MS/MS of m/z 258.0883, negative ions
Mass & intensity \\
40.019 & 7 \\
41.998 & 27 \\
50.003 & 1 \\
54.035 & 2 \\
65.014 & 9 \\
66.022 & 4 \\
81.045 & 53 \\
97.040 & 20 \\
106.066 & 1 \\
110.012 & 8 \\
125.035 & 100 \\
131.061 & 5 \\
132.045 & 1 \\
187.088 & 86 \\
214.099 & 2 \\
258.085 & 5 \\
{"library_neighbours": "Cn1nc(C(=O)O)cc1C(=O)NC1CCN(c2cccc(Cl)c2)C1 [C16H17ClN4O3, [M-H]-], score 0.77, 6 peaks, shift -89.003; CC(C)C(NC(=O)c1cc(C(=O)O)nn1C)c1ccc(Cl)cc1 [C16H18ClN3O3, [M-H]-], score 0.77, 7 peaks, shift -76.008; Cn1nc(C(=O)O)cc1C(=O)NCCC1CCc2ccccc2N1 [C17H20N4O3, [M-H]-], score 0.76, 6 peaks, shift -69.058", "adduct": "[M-H]-", "candidate_formulas": "C13H13N3O3 (-0.4 ppm), C10H17ClF3NO (+1.9 ppm), C7H14N7O2P (+3.5 ppm), C8H16F3N3OS (-4.0 ppm); 11 CHNOPSFCl formulas within 5 ppm", "formula": "C13H13N3O3", "precursor_ion": "C13H12N3O3-", "fragments": "125.035 C5H5N2O2-; 110.012 C4H2N2O2-; 97.040 C4H5N2O-; 81.045 C4H5N2-; 66.022 C3H2N2-; 65.014 C3HN2-; 41.998 CNO-", "groups": "carboxylic acid; amide; benzene ring; pyrazole", "smiles": "Cc1ccc(NC(=O)c2cc(C(=O)O)nn2C)cc1", "instrument": "Orbitrap ID-X", "collision_energy": "NCE 30"}
